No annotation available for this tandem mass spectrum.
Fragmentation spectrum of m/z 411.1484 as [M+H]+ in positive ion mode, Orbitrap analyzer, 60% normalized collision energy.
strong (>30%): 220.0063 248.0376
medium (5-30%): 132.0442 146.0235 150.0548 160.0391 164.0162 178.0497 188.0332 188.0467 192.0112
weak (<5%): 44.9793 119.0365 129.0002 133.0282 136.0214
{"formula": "C21H22N4O3S", "smiles": "O=C(Nc1cccc(C(=O)N2CCN(c3ccccn3)CC2)c1)C1=CSCCO1", "name": "N-{3-[4-(PYRIDIN-2-YL)PIPERAZINE-1-CARBONYL]PHENYL}-5,6-DIHYDRO-1,4-OXATHIINE-2-CARBOXAMIDE"}
